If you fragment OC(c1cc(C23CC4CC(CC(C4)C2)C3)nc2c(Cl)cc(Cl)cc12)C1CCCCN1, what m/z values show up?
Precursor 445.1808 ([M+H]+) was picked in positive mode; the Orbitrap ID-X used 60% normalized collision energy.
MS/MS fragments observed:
<data>
<pt mz="84.0805" intensity="100"/>
<pt mz="135.1167" intensity="85"/>
<pt mz="427.1718" intensity="68"/>
<pt mz="106.0649" intensity="47"/>
<pt mz="95.0601" intensity="27"/>
<pt mz="82.0649" intensity="18"/>
<pt mz="93.0697" intensity="16"/>
<pt mz="107.0853" intensity="16"/>
<pt mz="79.0541" intensity="15"/>
<pt mz="133.0757" intensity="10"/>
<pt mz="56.0493" intensity="8"/>
<pt mz="96.0805" intensity="7"/>
<pt mz="384.1297" intensity="6"/>
<pt mz="55.0541" intensity="6"/>
<pt mz="399.1390" intensity="5"/>
<pt mz="116.0492" intensity="5"/>
</data>
